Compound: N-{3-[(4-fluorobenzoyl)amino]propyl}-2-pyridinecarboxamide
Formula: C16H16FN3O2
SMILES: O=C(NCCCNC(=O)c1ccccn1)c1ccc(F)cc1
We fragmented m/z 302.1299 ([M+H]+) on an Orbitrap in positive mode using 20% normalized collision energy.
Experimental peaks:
123.0240 320 C7H4FO+
135.0551 55 C7H7N2O+
162.1025 860 C9H12N3+
163.0865 908 C9H11N2O+
180.0819 999 C10H11FNO+
284.1196 160 C16H15FN3O+
302.1300 956 C16H17FN3O2+
